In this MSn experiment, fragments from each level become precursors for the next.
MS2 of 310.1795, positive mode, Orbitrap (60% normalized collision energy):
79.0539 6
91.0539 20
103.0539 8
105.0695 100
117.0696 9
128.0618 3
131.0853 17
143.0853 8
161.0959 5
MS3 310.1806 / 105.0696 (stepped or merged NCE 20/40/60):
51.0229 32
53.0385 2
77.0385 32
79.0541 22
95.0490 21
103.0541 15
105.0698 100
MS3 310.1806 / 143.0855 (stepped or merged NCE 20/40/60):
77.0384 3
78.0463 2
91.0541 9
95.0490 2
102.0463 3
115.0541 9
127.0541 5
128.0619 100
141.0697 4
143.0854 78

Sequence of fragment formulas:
C20H24NO2+, minus C12H15NO2 gives C8H9+
C20H24NO2+, minus C9H13NO2 gives C11H11+
Precursor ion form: [M+H]+
Write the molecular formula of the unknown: C20H23NO2
Deduced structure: CC(NC(=O)C1(c2ccccc2)CCOCC1)c1ccccc1
